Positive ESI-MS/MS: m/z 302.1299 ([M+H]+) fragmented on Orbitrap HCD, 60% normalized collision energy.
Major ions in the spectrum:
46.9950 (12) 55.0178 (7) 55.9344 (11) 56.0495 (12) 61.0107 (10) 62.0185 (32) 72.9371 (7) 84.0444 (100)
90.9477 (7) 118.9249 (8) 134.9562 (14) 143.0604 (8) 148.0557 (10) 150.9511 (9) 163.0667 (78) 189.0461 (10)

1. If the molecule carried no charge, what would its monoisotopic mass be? 301.1227
2. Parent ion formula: C16H17FN3O2+
3. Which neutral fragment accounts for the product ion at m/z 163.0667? C7H9NO2
4. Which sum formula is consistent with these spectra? C16H16FN3O2
5. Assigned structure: CC(C(=O)Nc1cnc2c(F)cccc2c1)C1CCC(=O)N1
